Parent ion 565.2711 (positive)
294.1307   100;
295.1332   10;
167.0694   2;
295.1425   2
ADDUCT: [2M+Na]+
FORMULA: C13H21NO5
GROUPS: carboxylic acid; amide; methoxy; morpholine
SMILES: COC1(CC(=O)N2CCOCC2CC(=O)O)CCC1
INSTRUMENT: Bruker timsTOF Pro 2
COLLISION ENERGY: stepped 20/40/60 eV
CCS: 223.2
